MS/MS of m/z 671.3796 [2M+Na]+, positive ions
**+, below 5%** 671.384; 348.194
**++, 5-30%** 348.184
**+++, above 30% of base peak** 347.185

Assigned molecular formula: C19H24N4O. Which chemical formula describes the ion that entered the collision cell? C38H48N8NaO2+. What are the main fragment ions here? 347.185 C19H24N4NaO+. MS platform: Bruker timsTOF Pro 2. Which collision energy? 20 eV. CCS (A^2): 278.0.
